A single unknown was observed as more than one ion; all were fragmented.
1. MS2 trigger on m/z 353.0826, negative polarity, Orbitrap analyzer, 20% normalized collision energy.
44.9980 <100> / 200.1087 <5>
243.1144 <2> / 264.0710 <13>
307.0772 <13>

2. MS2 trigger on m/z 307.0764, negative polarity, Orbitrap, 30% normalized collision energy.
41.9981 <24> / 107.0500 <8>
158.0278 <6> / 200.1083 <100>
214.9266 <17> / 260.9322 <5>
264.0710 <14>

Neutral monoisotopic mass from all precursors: 308.0844 from 353.0826 as [M+HCOO]-, 308.0837 from 307.0764 as [M-H]-.
- What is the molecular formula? C14H16N2O4S
- Main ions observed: from the [M-H]- precursor, 264.0710 C13H14NO3S-; 200.1083 C13H14NO-; 158.0278 C6H8NO2S-; 107.0500 C7H7O-; 41.9981 CNO-
- Best-matching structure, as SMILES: CN1C(=O)NC2c3ccccc3OC13CCCS(=O)(=O)C23
